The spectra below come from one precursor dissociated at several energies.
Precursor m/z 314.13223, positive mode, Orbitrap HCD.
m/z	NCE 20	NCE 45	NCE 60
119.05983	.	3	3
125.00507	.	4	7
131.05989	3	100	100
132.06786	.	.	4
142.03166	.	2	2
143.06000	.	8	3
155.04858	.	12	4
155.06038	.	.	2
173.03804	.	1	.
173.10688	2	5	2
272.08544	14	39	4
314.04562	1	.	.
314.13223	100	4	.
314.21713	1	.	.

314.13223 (C17H20N3OS+) dominates at low energy and 131.05989 (C8H7N2+) at high energy.
ADDUCT: [M+H]+
FRAGMENTS: 272.08544 C14H14N3OS+, 131.05989 C8H7N2+
FORMULA: C17H19N3OS
SMILES: Cc1ccc(C(=O)NCc2ccc3c(c2)ncn3C(C)C)s1
NAME: 5-METHYL-N-{[1-(PROPAN-2-YL)-1H-1,3-BENZODIAZOL-5-YL]METHYL}THIOPHENE-2-CARBOXAMIDE
